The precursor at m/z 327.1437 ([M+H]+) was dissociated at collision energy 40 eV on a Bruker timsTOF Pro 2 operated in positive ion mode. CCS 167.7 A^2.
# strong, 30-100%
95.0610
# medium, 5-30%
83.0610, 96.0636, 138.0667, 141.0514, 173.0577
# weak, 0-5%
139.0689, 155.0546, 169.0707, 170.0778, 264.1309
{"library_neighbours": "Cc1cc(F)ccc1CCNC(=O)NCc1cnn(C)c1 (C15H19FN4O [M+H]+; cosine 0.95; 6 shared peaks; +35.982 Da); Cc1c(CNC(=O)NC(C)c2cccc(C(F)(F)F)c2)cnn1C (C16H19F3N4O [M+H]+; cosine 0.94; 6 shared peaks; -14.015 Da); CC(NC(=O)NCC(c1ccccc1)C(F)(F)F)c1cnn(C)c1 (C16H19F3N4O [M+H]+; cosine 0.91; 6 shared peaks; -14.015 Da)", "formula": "C15H17F3N4O", "fragments": "141.0514 C8H7F2+; 138.0667 C6H8N3O+; 83.0610 C4H7N2+", "smiles": "Cc1cc(C(F)(F)F)ccc1CNC(=O)NCc1cnn(C)c1"}
